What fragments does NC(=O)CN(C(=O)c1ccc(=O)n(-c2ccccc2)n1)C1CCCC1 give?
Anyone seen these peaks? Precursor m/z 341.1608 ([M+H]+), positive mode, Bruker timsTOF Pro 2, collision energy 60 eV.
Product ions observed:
77.039=84%
89.039=5%
105.045=6%
115.055=100%
116.049=3%
142.055=2%
171.055=3%
199.051=6%
Collision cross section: 261.0
